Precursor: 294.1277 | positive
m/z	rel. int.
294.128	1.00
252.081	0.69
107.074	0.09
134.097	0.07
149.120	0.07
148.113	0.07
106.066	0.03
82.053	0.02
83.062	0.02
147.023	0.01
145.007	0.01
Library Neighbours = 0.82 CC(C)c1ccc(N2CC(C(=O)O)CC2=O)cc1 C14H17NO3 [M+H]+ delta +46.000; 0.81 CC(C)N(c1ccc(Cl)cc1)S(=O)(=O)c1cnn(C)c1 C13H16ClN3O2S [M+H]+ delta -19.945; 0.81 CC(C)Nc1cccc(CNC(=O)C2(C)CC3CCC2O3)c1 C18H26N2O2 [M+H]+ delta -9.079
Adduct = [M+H]+
Formula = C14H19N3O2S
Rdbe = 7
Smiles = Cc1ccccc1N(C(C)C)S(=O)(=O)c1cnn(C)c1
Name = 1-methyl-N-(2-methylphenyl)-N-(propan-2-yl)-1H-pyrazole-4-sulfonamide
Instrument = Bruker timsTOF Pro 2
Collision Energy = 20 eV
